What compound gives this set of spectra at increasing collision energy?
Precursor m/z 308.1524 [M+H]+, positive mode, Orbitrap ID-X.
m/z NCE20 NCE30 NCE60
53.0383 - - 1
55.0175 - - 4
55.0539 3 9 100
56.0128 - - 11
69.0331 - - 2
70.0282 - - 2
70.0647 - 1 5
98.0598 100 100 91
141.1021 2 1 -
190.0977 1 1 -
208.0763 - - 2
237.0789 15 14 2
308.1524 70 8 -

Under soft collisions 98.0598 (C5H8NO+) leads; under hard collisions 55.0539 (C4H7+) leads.
1. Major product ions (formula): 237.0789 C12H14ClN2O+, 98.0598 C5H8NO+, 56.0128 C2H2NO+, 55.0539 C4H7+
2. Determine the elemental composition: C16H22ClN3O
3. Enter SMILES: Cc1ccc(Cl)cc1N1CCN(C(=O)N2CCCC2)CC1
